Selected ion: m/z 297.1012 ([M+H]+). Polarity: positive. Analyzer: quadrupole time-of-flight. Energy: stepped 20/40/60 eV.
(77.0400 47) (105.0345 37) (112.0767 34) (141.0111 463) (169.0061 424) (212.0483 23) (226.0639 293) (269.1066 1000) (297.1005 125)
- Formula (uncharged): C14H17ClN2O3
- Identify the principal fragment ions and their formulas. 269.1066 C13H18ClN2O2+, 169.0061 C8H6ClO2+, 141.0111 C7H6ClO+
- Structure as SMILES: CC1(C)C(=O)NCCN1Cc1ccc(C(=O)O)c(Cl)c1
